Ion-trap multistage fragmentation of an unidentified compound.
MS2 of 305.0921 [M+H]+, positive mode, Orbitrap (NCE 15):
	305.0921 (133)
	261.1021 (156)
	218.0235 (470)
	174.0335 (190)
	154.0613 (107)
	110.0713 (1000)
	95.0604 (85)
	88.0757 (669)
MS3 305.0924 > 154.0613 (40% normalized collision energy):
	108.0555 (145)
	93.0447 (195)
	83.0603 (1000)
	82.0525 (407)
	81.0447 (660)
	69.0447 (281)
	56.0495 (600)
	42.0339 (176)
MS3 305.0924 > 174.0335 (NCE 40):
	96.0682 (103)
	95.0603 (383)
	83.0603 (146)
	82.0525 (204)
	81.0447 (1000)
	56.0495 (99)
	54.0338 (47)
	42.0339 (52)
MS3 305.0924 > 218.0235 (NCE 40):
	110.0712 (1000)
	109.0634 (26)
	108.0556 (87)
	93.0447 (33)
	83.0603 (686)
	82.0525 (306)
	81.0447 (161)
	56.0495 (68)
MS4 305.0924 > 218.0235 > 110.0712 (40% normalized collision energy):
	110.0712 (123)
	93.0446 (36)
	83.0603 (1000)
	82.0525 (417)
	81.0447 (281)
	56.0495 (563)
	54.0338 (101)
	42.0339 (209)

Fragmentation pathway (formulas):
C10H17N4O5S+ -(C4H9NO3S)-> C6H8N3O2+
C10H17N4O5S+ -(C5H9NO3)-> C5H8N3O2S+
C10H17N4O5S+ -(C4H9NO)-> C6H8N3O4S+ -(CO4S)-> C5H8N3+
Question: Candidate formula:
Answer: C10H16N4O5S
Question: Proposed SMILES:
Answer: Cn1nccc1C(NS(=O)(=O)N1CCOCC1)C(=O)O
